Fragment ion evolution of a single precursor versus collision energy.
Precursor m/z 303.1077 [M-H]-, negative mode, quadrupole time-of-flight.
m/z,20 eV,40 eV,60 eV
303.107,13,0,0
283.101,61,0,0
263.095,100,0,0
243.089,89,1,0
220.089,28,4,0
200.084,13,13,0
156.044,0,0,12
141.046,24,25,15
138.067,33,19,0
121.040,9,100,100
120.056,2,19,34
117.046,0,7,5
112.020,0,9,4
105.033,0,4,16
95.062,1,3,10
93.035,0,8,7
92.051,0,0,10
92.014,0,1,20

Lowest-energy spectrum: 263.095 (C12H12FN4O2-) on top. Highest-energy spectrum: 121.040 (C6H5N2O-) on top.
What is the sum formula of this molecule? C12H15F3N4O2
Enter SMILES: CCc1cc(C(=O)N2CC(C(N)=O)C(C(F)(F)F)C2)[nH]n1
What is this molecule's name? (3S,4S)-1-(3-ethyl-1H-pyrazole-5-carbonyl)-4-(trifluoromethyl)pyrrolidine-3-carboxamide
